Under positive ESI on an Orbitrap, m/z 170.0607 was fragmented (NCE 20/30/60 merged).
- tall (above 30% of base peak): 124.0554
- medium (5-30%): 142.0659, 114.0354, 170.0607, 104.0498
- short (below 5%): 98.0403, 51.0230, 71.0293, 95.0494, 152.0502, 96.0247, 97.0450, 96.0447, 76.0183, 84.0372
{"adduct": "[M+H]+", "formula": "C8H8FNO2", "groups": "carboxylic acid; pyridine; aryl fluoride", "smiles": "CC(C(=O)O)c1ncccc1F", "name": "potassium 2-(3-fluoropyridin-2-yl)propanoate"}
